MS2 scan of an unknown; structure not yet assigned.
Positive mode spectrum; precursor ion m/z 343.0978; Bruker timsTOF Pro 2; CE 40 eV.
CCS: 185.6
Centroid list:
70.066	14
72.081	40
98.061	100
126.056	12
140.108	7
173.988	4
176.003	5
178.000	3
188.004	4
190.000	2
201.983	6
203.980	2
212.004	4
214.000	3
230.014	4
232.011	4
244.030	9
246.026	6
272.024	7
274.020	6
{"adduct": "[M+H]+", "neutral_mass": "342.0902", "precursor_ion": "C16H21Cl2N2O2+", "fragments": "272.024 C12H12Cl2NO2+; 244.030 C11H12Cl2NO+; 201.983 C8H6Cl2NO+; 140.108 C8H14NO+; 126.056 C6H8NO2+; 98.061 C5H8NO+; 72.081 C4H10N+; 70.066 C4H8N+", "formula": "C16H20Cl2N2O2", "rdbe": "7", "groups": "amide; lactam; benzene ring; aryl chloride", "smiles": "Cc1c(Cl)cc(NC(=O)C2CCC(=O)N(C(C)C)C2)cc1Cl"}
